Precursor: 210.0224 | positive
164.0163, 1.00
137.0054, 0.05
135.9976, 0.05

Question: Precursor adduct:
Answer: [M+H]+
Question: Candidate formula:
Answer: C9H7NO3S
Question: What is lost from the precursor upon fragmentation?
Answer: CH2O2 (formic acid (or H2O + CO)) to 164.0163
Question: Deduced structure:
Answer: O=C(O)Cn1sc2ccccc2c1=O
Question: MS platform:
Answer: Orbitrap ID-X
Question: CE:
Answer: NCE 30
